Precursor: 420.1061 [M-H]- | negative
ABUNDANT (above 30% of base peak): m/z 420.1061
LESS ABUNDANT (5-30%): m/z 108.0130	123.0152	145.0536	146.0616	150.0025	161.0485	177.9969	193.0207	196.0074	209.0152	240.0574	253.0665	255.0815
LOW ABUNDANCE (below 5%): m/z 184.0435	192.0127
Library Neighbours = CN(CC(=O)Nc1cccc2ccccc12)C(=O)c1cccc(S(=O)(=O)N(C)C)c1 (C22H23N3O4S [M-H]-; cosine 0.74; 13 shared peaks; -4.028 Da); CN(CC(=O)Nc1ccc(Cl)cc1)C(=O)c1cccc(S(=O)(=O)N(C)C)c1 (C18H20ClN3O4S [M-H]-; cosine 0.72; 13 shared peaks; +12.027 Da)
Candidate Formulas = C19H23N3O4S2 (+0.9 ppm), C11H20Cl2F3N9O (+3.3 ppm), C13H17F2N7O7 (-5.6 ppm), C14H21FN5O7P (-6.9 ppm), C10H17F5N9O2P (-6.9 ppm); 200 CHNOPSFCl formulas within 10 ppm
Formula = C19H23N3O4S2
Precursor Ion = C19H22N3O4S2-
Groups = amide; sulfonamide; thioether; benzene ring
Smiles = CSc1ccccc1NC(=O)CN(C)C(=O)c1cccc(S(=O)(=O)N(C)C)c1
Instrument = Bruker timsTOF Pro 2
Collision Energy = 20/40/60 eV combined
Ccs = 191.6
